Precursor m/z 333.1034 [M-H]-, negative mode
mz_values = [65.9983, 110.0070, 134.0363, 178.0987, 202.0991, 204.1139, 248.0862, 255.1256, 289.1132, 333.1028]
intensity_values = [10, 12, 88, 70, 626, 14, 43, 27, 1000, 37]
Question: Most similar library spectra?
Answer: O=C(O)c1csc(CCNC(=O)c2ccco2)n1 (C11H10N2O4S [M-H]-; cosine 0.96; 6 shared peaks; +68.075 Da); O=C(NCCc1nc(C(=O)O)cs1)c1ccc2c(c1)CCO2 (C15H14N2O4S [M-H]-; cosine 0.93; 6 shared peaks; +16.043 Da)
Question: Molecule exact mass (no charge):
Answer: 334.1100
Question: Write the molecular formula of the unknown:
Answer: C15H18N4O3S
Question: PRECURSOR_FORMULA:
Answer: C15H17N4O3S-
Question: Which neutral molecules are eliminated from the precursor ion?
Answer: CO2 (carbon dioxide) to 289.1132
Question: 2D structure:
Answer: O=C(O)c1csc(CCNC(=O)c2ccnn2C2CCCC2)n1
Question: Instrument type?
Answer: Bruker timsTOF Pro 2
Question: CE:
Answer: 20/40/60 eV combined
Question: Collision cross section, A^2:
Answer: 182.5
